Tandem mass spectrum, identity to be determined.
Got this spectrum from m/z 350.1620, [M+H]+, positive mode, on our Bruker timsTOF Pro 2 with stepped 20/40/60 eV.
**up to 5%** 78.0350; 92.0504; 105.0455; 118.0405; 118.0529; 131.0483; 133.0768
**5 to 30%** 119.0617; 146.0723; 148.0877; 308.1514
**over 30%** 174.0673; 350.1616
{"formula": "C19H19N5O2", "smiles": "CC(=O)N1CCc2cc(NC(=O)c3cnc4c(c3)c(C)nn4C)ccc21"}
